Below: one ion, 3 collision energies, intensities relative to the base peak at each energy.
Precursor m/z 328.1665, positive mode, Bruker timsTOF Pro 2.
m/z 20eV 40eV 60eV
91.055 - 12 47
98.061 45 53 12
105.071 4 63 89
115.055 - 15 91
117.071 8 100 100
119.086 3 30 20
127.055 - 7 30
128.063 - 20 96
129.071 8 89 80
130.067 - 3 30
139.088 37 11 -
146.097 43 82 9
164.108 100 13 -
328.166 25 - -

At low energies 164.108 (C10H14NO+) dominates the spectrum; 117.071 (C9H9+) does so at high energies.
1. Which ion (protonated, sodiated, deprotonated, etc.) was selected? [M+H]+
2. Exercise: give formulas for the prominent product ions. 164.108 C10H14NO+; 146.097 C10H12N+; 139.088 C7H11N2O+; 130.067 C9H8N+; 129.071 C10H9+; 128.063 C10H8+; 127.055 C10H7+; 119.086 C9H11+
3. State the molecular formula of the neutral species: C18H21N3O3
4. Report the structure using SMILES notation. Cc1noc(C2CC2)c1NC(=O)NCC1Cc2ccccc2CO1
5. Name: 3-(5-cyclopropyl-3-methyl-1,2-oxazol-4-yl)-1-{[(3S)-3,4-dihydro-1H-2-benzopyran-3-yl]methyl}urea
